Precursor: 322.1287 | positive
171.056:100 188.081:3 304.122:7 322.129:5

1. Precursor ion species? [M+H]+
2. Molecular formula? C17H15N5O2
3. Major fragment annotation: 304.122 C17H14N5O+; 188.081 C10H10N3O+; 171.056 C10H7N2O+
4. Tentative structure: NC(=O)Nc1ccc(NC(=O)c2ccn(-c3ccccc3)n2)cc1
5. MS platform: Bruker timsTOF Pro 2
6. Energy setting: 20 eV
7. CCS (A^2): 270.1
